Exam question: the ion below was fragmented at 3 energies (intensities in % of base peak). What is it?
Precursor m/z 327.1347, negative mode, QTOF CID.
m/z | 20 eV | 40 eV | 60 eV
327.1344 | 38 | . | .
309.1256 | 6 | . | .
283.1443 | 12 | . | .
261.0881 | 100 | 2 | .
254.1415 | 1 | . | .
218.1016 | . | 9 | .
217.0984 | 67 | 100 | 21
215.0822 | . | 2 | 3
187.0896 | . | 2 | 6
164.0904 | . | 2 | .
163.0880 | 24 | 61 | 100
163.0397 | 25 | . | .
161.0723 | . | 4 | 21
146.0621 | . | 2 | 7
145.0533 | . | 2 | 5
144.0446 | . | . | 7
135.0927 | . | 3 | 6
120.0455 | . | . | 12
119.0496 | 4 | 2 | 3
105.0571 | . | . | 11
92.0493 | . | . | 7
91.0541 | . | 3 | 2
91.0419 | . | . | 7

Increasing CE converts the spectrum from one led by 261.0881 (C13H13N2O4-) to one led by 163.0880 (C9H11N2O-).
1. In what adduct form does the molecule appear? [M-H]-
2. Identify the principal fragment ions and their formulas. 283.1443 C17H19N2O2-; 261.0881 C13H13N2O4-; 217.0984 C12H13N2O2-; 163.0880 C9H11N2O-; 163.0397 C9H7O3-; 161.0723 C9H9N2O-; 120.0455 C7H6NO-
3. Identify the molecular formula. C18H20N2O4
4. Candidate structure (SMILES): CN(C)C(=O)c1cccc(NC(=O)C2C3C=CC(C3)C2C(=O)O)c1
5. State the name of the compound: 3-{[3-(dimethylcarbamoyl)phenyl]carbamoyl}bicyclo[2.2.1]hept-5-ene-2-carboxylic acid
